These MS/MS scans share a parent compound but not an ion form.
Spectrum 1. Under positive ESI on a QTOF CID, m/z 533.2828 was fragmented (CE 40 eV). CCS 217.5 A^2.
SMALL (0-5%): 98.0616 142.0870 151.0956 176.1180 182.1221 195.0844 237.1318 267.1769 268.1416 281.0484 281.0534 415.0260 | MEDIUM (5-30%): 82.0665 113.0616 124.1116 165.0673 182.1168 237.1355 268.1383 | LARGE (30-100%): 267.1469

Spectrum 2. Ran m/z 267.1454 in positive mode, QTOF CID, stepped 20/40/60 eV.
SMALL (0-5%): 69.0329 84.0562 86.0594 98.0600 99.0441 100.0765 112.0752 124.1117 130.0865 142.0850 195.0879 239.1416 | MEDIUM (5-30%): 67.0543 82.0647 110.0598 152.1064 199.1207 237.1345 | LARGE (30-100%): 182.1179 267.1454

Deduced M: 266.1378 from 533.2828 as [2M+H]+; 266.1381 from 267.1454 as [M+H]+.
1. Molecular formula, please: C12H18N4O3
2. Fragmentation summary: from the [2M+H]+ precursor, 267.1469 C12H19N4O3+; 237.1355 C11H17N4O2+; 124.1116 C8H14N+; 113.0616 C6H9O2+; 82.0665 C5H8N+
3. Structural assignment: CC1(C(=O)N2CCC(O)(Cn3ccnn3)C2)COC1
